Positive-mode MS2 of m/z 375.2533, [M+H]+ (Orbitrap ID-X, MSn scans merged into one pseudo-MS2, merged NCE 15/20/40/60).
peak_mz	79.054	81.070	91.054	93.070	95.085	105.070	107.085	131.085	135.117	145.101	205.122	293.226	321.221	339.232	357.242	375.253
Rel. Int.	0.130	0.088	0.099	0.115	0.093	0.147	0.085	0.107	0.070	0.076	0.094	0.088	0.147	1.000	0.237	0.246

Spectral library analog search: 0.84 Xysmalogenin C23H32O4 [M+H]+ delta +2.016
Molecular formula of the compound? C23H34O4
Proposed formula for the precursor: C23H35O4+
Rings/DBs: 7
Where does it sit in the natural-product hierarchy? Terpenoids / Steroids / Cardenolides
Structure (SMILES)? C12CCC3CC(O)CCC3(C)C1CCC1(C)C(C3=CC(=O)OC3)CCC21O
Compound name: Uzarigenin
Biological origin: Asclepias curassavica, Calotropis procera, Nerium oleander and 21 more
